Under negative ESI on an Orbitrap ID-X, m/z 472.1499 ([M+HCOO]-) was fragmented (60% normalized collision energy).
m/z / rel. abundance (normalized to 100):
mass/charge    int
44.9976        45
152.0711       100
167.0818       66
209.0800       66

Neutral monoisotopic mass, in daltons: 427.1519
Which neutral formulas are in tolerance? C20H21F4N3O3 (-0.5 ppm), C15H30ClF4N3S2 (+2.6 ppm), C14H27Cl2F4N5O (-2.8 ppm); 90 CHNOPSFCl formulas within 5 ppm
Which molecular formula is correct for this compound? C20H21F4N3O3
Functional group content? urea, benzene ring, trifluoromethyl, aryl fluoride
SMILES: O=C(NCC1(c2cc(F)cc(C(F)(F)F)c2)CC1)Nc1cc(C2CCOCC2)on1
